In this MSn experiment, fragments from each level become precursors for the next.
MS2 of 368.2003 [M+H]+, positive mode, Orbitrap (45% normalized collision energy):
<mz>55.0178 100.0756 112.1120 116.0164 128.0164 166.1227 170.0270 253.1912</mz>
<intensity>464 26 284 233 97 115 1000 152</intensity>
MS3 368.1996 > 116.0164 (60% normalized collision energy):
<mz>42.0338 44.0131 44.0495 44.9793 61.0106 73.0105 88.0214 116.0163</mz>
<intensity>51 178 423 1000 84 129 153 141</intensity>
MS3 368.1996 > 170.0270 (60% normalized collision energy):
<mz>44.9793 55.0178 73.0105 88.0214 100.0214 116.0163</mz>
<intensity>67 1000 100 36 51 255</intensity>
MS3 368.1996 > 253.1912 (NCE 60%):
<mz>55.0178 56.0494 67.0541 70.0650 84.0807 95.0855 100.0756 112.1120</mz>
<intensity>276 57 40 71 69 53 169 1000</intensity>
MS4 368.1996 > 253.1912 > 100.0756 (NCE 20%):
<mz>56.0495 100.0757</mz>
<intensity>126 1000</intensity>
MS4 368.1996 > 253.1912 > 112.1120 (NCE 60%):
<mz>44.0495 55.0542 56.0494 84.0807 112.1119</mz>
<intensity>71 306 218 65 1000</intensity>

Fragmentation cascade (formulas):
C18H30N3O3S+ -(C14H24N2O2)-> C4H6NOS+
C18H30N3O3S+ -(C11H22N2O)-> C7H8NO2S+
C18H30N3O3S+ -(C4H5NOS)-> C14H25N2O2+ -(C9H15NO)-> C5H10NO+
C18H30N3O3S+ -(C4H5NOS)-> C14H25N2O2+ -(C7H11NO2)-> C7H14N+
- Deduce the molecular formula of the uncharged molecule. C18H29N3O3S
- Structure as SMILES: Cc1csc(=O)n1CCC(=O)N1CCC(CCN2CCOCC2)CC1
